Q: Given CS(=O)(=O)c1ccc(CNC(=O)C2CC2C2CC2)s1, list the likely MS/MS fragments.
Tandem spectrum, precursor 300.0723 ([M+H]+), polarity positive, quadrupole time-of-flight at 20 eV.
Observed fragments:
81.070	0.15 C6H9+
109.066	0.36 C7H9O+
112.022	0.02 C5H6NS+
113.006	0.37
138.092	0.02 C8H12NO+
174.989	1.00 C6H7O2S2+
177.074	0.02
220.080	0.10 C12H14NOS+
300.073	0.43 C13H18NO3S2+
